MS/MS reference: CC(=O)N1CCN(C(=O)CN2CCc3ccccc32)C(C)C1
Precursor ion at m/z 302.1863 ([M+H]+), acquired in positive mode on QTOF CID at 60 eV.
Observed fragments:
77.039 6
103.055 6
105.071 15
115.055 19
117.058 64
130.066 16
131.073 8
132.081 100
